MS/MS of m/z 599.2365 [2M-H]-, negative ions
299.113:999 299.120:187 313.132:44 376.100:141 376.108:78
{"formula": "C15H16N4O3", "precursor_ion": "C30H31N8O6-", "fragments": "299.113 C15H15N4O3-", "instrument": "Bruker timsTOF Pro 2", "collision_energy": "40 eV", "ccs": "230.2"}
